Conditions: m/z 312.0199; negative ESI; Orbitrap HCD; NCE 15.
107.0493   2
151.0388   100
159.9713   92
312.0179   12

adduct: [M-H]-
candidate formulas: C14H13Cl2NO3 (-0.2 ppm), C9H12FNO8S (+1.3 ppm), C10H14ClFNO5P (-3.3 ppm), C8H2F3N9O2 (-3.8 ppm); 38 CHNOPSFCl formulas within 5 ppm
formula: C14H13Cl2NO3
precursor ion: C14H12Cl2NO3-
smiles: O=C(O)C1CC=CCC1C(=O)Nc1cc(Cl)ccc1Cl
name: 6-[(2,5-dichlorophenyl)carbamoyl]cyclohex-3-ene-1-carboxylic acid
